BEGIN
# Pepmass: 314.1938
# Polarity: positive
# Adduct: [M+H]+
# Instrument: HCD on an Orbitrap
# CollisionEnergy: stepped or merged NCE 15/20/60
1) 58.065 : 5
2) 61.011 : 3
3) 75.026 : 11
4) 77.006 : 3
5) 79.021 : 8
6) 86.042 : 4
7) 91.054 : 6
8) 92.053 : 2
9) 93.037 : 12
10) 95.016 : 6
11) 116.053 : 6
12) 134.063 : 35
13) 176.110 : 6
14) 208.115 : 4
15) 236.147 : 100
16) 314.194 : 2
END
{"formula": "C19H27NOSi", "fragments": "236.147 C13H22NOSi+; 58.065 C3H8N+", "groups": "primary amine; benzene ring", "smiles": "CC(C)(C)[Si](OCCCN)(c1ccccc1)c1ccccc1"}
